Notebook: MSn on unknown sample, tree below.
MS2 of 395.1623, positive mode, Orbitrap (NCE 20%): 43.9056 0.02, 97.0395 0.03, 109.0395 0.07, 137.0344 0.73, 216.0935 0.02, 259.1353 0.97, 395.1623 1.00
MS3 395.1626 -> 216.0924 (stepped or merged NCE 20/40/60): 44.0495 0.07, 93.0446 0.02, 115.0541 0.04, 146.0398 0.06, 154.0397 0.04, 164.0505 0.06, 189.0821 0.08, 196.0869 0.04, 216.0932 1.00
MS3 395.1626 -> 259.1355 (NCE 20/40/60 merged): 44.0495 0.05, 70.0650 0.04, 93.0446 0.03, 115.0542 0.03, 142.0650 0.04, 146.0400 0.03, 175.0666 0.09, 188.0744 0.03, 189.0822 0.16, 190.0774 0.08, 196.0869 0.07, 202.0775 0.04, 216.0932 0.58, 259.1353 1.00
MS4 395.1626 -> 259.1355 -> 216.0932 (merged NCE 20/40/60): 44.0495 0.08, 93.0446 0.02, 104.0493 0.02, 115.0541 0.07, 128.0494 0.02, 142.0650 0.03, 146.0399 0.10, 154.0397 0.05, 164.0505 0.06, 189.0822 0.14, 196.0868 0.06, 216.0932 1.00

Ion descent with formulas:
C20H20FN6O2+ -(C8H9N3O2)-> C12H11FN3+
C20H20FN6O2+ -(C6H4N2O2)-> C14H16FN4+ -(C2H5N)-> C12H11FN3+
State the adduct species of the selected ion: [M+H]+
Give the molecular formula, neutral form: C20H19FN6O2
Can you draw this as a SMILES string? O=C(Cn1ncccc1=O)N1CCN(c2ncnc(-c3ccccc3)c2F)CC1
